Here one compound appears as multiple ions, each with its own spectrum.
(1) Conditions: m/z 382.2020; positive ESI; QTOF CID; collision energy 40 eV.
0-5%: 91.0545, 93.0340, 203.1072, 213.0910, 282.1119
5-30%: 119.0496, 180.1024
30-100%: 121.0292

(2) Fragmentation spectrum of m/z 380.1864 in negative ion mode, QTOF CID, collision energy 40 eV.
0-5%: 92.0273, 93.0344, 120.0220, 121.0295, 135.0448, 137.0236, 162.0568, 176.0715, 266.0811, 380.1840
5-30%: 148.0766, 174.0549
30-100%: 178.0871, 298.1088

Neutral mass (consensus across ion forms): 381.1947 from 382.2020 as [M+H]+, 381.1937 from 380.1864 as [M-H]-
Formula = C23H27NO4
Fragments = from the [M+H]+ precursor, 213.0910 C14H13O2+, 180.1024 C10H14NO2+, 121.0292 C7H5O2+, 119.0496 C8H7O+, 93.0340 C6H5O+
Smiles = c1cc(C(=O)N2CCOC(c3cccc(O)c3)C2)ccc1OC1CCCCC1
